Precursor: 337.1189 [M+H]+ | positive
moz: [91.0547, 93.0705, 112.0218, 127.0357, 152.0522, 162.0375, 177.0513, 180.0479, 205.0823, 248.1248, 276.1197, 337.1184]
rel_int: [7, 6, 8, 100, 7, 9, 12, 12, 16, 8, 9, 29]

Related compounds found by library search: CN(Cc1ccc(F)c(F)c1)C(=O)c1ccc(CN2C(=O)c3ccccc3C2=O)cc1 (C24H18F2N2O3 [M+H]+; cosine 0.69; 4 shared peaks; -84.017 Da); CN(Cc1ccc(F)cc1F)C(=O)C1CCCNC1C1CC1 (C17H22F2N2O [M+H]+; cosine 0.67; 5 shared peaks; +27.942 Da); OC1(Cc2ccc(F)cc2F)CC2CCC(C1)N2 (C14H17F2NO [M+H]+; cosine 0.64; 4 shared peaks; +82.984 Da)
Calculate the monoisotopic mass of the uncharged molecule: 336.1108
Which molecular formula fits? C17H18F2N2OS
Which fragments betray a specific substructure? 91.0547 = benzyl/tropylium
Annotation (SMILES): CN(Cc1ccc(F)c(F)c1)C(=O)c1scnc1C1CCCC1
Compound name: 4-cyclopentyl-N-[(3,4-difluorophenyl)methyl]-N-methyl-1,3-thiazole-5-carboxamide
Which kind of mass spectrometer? Bruker timsTOF Pro 2
Energy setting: 40 eV
Collision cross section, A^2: 177.6
